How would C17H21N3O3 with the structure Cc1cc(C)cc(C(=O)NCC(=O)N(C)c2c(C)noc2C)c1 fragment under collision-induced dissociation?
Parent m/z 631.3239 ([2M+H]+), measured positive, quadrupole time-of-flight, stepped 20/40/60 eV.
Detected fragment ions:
77.039	6	C6H5+
127.087	13	C6H11N2O+
133.064	100	C9H9O+
162.091	11	C10H12NO+
190.089	60
316.167	88	C17H22N3O3+
